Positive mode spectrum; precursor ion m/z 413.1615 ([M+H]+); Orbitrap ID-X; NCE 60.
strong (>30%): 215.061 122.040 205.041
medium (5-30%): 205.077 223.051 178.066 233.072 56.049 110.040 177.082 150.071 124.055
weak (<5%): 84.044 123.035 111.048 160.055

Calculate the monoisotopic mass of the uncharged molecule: 412.1547. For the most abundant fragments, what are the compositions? 233.072 C12H10FN2O2+; 215.061 C12H8FN2O+; 205.077 C11H10FN2O+; 205.041 C10H6FN2O2+; 177.082 C10H10FN2+; 84.044 C4H6NO+; 56.049 C3H6N+. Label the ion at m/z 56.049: C3H6N+. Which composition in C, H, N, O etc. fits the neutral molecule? C21H21FN4O4. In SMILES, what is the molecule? CCOc1cn(-c2ccc(F)cc2)nc1C(=O)N1CCN(C(=O)c2ccco2)CC1.
